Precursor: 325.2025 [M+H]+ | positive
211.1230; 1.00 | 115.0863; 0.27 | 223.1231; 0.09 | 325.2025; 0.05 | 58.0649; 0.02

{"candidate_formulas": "C11H26ClFN8 (-0.2 ppm), C19H24N4O (+0.7 ppm), C19H32S2 (+2.1 ppm), C16H25FN4O2 (-2.9 ppm); 13 CHNOPSFCl formulas within 5 ppm", "formula": "C19H24N4O", "smiles": "CCNC(=O)CN1CC=C(c2cnn(-c3ccc(C)cc3)c2)CC1", "instrument": "Orbitrap ID-X", "collision_energy": "15% (normalized)"}
